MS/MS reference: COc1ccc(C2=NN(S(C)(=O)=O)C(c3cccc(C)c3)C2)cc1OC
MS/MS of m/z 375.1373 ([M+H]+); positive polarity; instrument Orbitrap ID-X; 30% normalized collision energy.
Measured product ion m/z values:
```
'133.0885': 33 [C9H11N+]
'148.0755': 7 [C9H10NO+]
'164.0704': 29 [C9H10NO2+]
'178.0862': 19 [C10H12NO2+]
'179.0940': 55 [C10H13NO2+]
'205.0970': 51 [C11H13N2O2+]
'295.1440': 65 [C18H19N2O2+]
'296.1518': 100 [C18H20N2O2+]
```
